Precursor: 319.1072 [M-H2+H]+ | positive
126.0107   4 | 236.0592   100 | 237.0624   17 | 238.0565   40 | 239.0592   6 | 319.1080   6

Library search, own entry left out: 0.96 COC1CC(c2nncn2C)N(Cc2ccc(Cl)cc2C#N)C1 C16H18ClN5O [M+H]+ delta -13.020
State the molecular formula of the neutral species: C14H17ClN6O
Fragment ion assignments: 236.0592 C11H11ClN3O+, 126.0107 C6H5ClN+
Putative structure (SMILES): Cc1nnc2n1CC(C(=O)NCc1ccc(Cl)cn1)N(C)C2
Instrument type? Bruker timsTOF Pro 2
Energy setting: 20 eV
CCS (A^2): 167.6
